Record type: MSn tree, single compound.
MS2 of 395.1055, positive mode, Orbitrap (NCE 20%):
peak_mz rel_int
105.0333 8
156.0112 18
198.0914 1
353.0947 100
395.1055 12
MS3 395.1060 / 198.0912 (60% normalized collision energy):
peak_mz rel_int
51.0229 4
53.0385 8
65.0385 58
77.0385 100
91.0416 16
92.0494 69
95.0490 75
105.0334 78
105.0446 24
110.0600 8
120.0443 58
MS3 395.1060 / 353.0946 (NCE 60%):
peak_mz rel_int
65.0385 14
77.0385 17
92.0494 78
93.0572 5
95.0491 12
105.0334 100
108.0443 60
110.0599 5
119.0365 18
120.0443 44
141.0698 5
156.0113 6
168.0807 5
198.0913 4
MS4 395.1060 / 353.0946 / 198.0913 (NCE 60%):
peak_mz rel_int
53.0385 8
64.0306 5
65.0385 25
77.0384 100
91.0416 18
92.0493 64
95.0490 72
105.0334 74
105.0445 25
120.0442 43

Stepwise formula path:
C21H19N2O4S+, minus C8H7NO3S gives C13H12NO+
C21H19N2O4S+, minus C2H2O gives C19H17N2O3S+, minus C6H5NO2S gives C13H12NO+
1. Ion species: [M+H]+
2. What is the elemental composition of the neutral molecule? C21H18N2O4S
3. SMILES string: CC(=O)Nc1ccc(S(=O)(=O)Nc2ccc(C(=O)c3ccccc3)cc2)cc1
